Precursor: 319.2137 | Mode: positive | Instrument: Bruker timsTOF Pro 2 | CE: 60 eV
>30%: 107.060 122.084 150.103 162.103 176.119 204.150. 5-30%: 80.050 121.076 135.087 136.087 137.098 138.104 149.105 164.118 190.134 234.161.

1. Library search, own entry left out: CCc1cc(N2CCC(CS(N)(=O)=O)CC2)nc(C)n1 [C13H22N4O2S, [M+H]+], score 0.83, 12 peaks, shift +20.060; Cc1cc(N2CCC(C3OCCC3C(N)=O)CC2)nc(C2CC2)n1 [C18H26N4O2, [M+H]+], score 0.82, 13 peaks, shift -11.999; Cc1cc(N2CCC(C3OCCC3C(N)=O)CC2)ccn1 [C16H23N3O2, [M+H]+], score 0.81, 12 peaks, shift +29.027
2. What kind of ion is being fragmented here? [M+H]+
3. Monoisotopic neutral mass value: 318.2056
4. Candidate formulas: C15H31N2O3P (-2.5 ppm), C17H26N4O2 (+2.7 ppm), C16H31ClN2O2 (-3.1 ppm); 14 CHNOPSFCl formulas within 10 ppm
5. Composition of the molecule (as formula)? C17H26N4O2
6. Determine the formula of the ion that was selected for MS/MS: C17H27N4O2+
7. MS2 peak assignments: 204.150 C12H18N3+; 150.103 C8H12N3+; 122.084 C7H10N2+
8. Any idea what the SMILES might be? CCc1cc(N2CCC(C3OCCC3C(N)=O)CC2)nc(C)n1
